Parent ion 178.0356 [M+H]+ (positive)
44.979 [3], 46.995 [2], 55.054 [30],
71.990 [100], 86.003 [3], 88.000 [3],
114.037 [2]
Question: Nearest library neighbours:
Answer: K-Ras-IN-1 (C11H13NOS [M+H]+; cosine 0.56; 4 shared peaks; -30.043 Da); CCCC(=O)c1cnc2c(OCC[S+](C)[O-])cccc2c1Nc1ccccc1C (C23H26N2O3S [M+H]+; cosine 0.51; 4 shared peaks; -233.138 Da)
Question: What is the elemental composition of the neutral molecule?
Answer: C6H11NOS2
Question: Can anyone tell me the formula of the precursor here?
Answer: C6H12NOS2+
Question: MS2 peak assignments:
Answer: 71.990 C2H2NS+, 55.054 C4H7+
Question: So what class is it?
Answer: Organosulfur compounds / Sulfoxides
Question: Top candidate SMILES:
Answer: C[S+]([O-])CCCCN=C=S
Question: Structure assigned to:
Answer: 4-Methylsulfinylbutyl isothiocyanate
Question: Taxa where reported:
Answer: Brassica oleracea, Raphanus sativus, Arabidopsis thaliana
Question: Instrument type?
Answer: Orbitrap ID-X
Question: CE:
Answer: NCE 60
